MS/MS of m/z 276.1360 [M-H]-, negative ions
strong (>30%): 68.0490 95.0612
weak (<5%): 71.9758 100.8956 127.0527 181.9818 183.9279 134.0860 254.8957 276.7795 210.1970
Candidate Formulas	C14H19N3O3 (+2.3 ppm), C8H20N7O2P (+6.0 ppm), C14H22ClF2N (+8.6 ppm), C11H23N3O3S (-9.9 ppm); 12 CHNOPSFCl formulas within 10 ppm
Formula	C14H19N3O3
Fragments	95.0612 C5H7N2-, 68.0490 C4H6N-
Smiles	Cc1cnn(C)c1C(=O)N1CCC2(C(=O)O)CCCC12
Name	rac-(3aR,6aS)-1-(1,4-dimethyl-1H-pyrazole-5-carbonyl)-octahydrocyclopenta[b]pyrrole-3a-carboxylic acid
Instrument	Bruker timsTOF Pro 2
Collision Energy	60 eV
Ccs	189.6
